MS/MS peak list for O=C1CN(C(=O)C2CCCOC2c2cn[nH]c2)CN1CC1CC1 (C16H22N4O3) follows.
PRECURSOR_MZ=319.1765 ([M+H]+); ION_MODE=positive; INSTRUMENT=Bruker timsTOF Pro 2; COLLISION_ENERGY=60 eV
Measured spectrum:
#Mass  int  Ion
80.050  459  C5H6N+
81.045  1000  C4H5N2+
91.055  150
92.050  62  C6H6N+
93.045  69  C5H5N2+
93.057  375  C6H7N+
95.024  276  C4H3N2O+
95.061  99  C5H7N2+
105.044  67  C6H5N2+
106.066  105  C7H8N+
107.061  304  C6H7N2+
108.081  86  C7H10N+
119.061  510  C7H7N2+
133.077  74  C8H9N2+
135.092  99  C8H11N2+
